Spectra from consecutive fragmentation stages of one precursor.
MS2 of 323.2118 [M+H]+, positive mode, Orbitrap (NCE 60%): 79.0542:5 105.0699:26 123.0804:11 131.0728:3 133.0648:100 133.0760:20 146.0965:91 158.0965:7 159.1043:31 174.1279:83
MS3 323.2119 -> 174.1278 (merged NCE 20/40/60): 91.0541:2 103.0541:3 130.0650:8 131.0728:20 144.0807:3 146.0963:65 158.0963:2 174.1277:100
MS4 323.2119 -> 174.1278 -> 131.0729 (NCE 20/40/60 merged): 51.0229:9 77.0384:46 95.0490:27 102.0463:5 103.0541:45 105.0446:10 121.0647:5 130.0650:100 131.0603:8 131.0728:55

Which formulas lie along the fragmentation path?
C21H27N2O+ -(C9H11NO)-> C12H16N+ -(C3H7)-> C9H9N+
1. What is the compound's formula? C21H26N2O
2. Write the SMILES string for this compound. Cc1ccc(C(=O)NCCc2ccc3c(c2)CCCN3C)cc1C
